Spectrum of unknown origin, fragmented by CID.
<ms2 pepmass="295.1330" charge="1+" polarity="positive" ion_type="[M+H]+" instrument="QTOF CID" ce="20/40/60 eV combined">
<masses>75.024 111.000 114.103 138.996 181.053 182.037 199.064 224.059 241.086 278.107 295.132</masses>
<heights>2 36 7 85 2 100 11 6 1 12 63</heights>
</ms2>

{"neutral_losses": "H3N (ammonia) to 278.107", "formula": "C14H19ClN4O", "smiles": "C(N)(=NCCNC(=O)c1ccc(Cl)cc1)NCC1CC1"}
